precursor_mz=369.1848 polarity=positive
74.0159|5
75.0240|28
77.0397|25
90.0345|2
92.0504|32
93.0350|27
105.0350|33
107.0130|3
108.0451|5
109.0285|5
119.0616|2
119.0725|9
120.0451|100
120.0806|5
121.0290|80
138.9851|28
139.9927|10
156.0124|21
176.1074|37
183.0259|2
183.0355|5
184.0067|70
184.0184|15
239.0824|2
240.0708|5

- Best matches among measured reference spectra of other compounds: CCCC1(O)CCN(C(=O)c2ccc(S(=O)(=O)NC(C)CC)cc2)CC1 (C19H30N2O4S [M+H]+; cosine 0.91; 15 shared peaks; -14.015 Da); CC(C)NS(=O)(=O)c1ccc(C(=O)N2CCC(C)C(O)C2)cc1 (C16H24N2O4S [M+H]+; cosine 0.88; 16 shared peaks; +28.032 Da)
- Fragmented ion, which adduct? [M+H]+
- Which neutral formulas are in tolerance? C18H28N2O4S (+1.5 ppm), C18H31ClF2OS (+6.3 ppm), C17H31F2O2PS (+6.7 ppm); 65 CHNOPSFCl formulas within 10 ppm
- Suggest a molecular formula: C18H28N2O4S
- Which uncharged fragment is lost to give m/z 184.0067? C11H23NO
- rdbe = 6
- Suggested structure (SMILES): CCC(C)NS(=O)(=O)c1ccc(C(=O)N(CC)CC2CCCO2)cc1
- MS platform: Bruker timsTOF Pro 2
- Collision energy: 60 eV
- Collision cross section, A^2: 262.5
